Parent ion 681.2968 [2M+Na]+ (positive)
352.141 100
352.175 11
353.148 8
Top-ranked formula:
C18H20FN3O2
Which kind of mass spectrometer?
Bruker timsTOF Pro 2
CE:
20/40/60 eV combined
CCS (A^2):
268.7
